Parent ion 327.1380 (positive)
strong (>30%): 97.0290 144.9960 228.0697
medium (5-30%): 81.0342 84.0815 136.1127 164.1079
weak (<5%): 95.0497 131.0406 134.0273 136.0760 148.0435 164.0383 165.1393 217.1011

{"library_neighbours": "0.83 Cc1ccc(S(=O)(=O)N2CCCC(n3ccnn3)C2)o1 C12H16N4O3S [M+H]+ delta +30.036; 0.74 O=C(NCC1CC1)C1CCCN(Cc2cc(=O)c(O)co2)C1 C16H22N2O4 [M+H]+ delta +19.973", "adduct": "[M+H]+", "formula": "C15H22N2O4S", "smiles": "Cc1ccc(S(=O)(=O)N2CCCCC2C(=O)N2CCCC2)o1", "instrument": "Bruker timsTOF Pro 2", "collision_energy": "40 eV", "ccs": "168.7"}
